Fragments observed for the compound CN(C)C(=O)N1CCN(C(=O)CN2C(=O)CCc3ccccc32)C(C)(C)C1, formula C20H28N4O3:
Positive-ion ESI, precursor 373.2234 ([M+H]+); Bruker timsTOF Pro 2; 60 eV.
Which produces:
72.0444  3, 105.0697  3, 115.0548  5, 117.0578  14, 130.0672  3, 131.0728  3, 132.0814  100, 141.1037  3, 160.0770  8.
Ion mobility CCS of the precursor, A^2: 184.6
